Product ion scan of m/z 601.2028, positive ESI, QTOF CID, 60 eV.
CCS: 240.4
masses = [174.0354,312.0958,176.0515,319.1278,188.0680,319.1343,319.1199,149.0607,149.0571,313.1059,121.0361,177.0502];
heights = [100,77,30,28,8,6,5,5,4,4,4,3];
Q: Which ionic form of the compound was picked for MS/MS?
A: [2M+Na]+
Q: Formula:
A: C14H15N3O4
Q: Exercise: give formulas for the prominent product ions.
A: 312.0958 C14H15N3NaO4+, 188.0680 C9H11NNaO2+, 149.0607 C9H9O2+
Q: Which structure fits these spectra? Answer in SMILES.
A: Cc1cc(NC(=O)NCc2ccc3c(c2)OCCO3)no1
